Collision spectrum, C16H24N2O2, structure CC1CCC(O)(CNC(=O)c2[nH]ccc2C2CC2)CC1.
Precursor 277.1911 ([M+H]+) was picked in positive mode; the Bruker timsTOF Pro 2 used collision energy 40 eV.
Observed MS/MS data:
**strong (above 30% of base peak)** 106.066 134.061
**medium (5-30%)** 77.040 79.055 80.050 107.087 109.102 118.067 126.129
**weak (below 5%)** 81.069 94.078 95.062 105.056 108.081 124.111 144.138 145.079 146.096 163.086
Collision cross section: 165.6
